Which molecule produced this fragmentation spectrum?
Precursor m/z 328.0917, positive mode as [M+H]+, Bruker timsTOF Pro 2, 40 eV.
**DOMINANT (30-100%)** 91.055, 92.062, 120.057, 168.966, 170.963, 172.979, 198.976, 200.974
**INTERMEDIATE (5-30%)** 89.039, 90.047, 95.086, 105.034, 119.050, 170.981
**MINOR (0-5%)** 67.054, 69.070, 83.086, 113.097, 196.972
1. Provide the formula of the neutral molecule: C15H22BrNO2
2. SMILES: COc1c(Br)cccc1CNC(C)C1CCOCC1
